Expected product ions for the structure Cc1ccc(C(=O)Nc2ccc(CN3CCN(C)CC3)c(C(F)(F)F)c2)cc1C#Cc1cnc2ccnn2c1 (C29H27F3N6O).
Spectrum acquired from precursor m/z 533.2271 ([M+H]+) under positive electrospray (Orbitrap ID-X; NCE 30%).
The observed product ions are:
High, 30-100%: [101.107,260.082]
Mid, 5-30%: [99.091]
Low, 0-5%: [433.128]
